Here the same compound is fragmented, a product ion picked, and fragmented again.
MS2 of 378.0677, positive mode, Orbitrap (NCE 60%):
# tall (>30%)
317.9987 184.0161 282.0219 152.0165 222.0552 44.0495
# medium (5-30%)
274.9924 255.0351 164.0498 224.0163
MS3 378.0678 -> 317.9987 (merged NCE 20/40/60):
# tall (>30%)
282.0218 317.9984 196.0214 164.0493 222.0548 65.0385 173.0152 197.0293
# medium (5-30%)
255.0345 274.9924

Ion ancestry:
C17H17ClN3O3S+ -(C2H8N2)-> C15H9ClNO3S+
Q: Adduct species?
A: [M+H]+
Q: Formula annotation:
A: C17H16ClN3O3S
Q: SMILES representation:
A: CN1CCc2c(sc3c2C(=O)NC(c2cc4c(cc2Cl)OCO4)N3)C1
